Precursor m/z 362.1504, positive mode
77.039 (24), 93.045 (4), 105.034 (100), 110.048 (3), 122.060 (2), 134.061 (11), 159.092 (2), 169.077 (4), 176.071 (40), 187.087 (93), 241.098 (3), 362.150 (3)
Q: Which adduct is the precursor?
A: [M+H]+
Q: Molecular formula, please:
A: C21H19N3O3
Q: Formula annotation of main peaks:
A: 187.087 C11H11N2O+, 176.071 C10H10NO2+, 105.034 C7H5O+
Q: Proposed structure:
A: O=C(CCNC(=O)c1ccccc1)Nc1cccnc1Oc1ccccc1
Q: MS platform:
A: Bruker timsTOF Pro 2
Q: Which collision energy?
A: stepped 20/40/60 eV
Q: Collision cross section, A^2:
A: 188.1
